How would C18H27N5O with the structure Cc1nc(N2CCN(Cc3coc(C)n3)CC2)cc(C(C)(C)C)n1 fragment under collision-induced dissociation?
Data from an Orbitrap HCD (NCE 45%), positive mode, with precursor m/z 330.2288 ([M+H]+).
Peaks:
330.2288/42 [C18H28N5O+]|235.1917/5 [C13H23N4+]|218.1655/12 [C13H20N3+]|192.1495/100 [C11H18N3+]|177.1261/10 [C10H15N3+]|109.1012/10|96.0443/20 [C5H6NO+]|68.0494/14 [C4H6N+]
